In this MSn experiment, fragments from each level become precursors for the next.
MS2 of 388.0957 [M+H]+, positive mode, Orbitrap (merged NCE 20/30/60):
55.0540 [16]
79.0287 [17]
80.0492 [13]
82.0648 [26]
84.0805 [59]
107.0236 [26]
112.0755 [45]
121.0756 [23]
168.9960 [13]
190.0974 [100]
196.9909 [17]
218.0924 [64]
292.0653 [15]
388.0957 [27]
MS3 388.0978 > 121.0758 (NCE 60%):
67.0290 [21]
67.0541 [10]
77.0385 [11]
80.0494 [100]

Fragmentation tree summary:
C18H16ClFN5O2+ -(C11H7ClFN3O2)-> C7H9N2+
Formula: C18H15ClFN5O2
Smiles: Cc1nc(C#N)c(N2CCC(c3nc(-c4ccc(Cl)cc4F)no3)CC2)o1
